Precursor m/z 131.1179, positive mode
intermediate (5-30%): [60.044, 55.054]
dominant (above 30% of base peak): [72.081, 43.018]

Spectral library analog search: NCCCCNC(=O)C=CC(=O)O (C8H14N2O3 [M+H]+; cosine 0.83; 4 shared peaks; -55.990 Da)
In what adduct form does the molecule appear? [M+H]+
Anyone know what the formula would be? C6H14N2O
For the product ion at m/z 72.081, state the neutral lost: C2H5NO
Is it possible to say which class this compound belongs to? Carboximidic acids and derivatives / Carboximidic acids
Best-matching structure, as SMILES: C(CCCN)NC(C)=O
Proper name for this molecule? N-(4-aminobutyl)acetamide
Detected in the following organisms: Homo sapiens
Instrument: Orbitrap ID-X
Which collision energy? NCE 60%
